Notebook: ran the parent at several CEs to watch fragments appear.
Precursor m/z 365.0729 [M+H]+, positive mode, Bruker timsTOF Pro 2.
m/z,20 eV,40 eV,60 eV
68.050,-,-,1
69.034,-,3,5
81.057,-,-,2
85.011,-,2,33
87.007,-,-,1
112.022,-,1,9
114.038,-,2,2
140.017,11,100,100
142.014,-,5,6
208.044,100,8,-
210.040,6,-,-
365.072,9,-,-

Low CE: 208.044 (C10H10NO2S+) most intense. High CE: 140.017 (C6H6NOS+) most intense.
Fragments	208.044 C10H10NO2S+, 140.017 C6H6NOS+
Formula	C17H17ClN2O3S
Smiles	c1cc(OC)c(NC(=O)c2sc(NC(=O)C3CC3)cc2C)cc1Cl
